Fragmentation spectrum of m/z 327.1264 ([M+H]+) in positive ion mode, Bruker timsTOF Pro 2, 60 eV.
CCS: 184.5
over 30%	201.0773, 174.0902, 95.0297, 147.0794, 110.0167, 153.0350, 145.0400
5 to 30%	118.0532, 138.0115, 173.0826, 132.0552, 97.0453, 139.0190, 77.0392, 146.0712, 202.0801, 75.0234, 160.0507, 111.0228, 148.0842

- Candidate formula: C17H15FN4O2
- What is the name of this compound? 5-fluoro-2-methoxy-N-[4-(1-methyl-1H-1,2,4-triazol-3-yl)phenyl]benzamide
- Canonical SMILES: COc1ccc(F)cc1C(=O)Nc1ccc(-c2ncn(C)n2)cc1
